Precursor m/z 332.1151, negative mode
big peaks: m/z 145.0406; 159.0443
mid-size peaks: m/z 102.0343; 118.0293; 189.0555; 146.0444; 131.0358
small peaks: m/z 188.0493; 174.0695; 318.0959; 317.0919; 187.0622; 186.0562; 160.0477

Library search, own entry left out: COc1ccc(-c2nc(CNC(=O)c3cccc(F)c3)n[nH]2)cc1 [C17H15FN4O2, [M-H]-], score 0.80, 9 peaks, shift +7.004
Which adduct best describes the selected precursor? [M-H]-
What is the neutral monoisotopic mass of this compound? 333.1226
Which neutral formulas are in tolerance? C11H25Cl2N3O4 (+0.5 ppm), C18H15N5O2 (-0.6 ppm), C9H23N3O8S (+5.4 ppm), C16H20N3O3P (-5.6 ppm); 53 CHNOPSFCl formulas within 10 ppm
Neutral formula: C18H15N5O2
Neutral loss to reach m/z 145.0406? C10H9N3O
Enter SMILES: COc1ccc(-c2nc(CNC(=O)c3ccc(C#N)cc3)n[nH]2)cc1
MS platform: Bruker timsTOF Pro 2
CE: 40 eV
Collision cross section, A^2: 198.6
